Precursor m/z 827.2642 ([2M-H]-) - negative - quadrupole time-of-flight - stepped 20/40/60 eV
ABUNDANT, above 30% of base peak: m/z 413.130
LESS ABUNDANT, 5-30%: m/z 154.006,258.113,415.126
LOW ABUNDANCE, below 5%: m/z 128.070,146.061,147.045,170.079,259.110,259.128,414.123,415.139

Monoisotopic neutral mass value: 414.1346
What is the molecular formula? C22H23ClN2O4
Groups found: carboxylic acid, amide, benzene ring, aryl chloride
Putative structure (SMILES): O=C(CC(NC(=O)c1ccccc1Cl)c1ccccc1)NC1CCC(C(=O)O)C1
